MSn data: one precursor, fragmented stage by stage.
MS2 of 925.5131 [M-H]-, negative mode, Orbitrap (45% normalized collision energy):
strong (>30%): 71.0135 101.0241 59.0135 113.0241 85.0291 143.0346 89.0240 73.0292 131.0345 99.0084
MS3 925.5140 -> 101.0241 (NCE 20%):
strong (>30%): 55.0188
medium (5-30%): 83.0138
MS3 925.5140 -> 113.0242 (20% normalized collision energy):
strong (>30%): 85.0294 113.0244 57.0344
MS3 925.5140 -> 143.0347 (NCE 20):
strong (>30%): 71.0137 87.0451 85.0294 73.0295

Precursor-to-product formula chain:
C48H77O17- -(C44H72O14)-> C4H5O3-
C48H77O17- -(C43H72O14)-> C5H5O3-
C48H77O17- -(C42H70O13)-> C6H7O4-
State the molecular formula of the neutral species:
C48H78O17
SMILES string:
CC1OC(OC2C(OC3C(OC4CCC5(C)C(CCC6(C)C5CC=C5C7CC(C)(C)CC(O)C7(C)CCC56C)C4(C)C)OC(C(=O)O)C(O)C3O)OC(CO)C(O)C2O)C(O)C(O)C1O
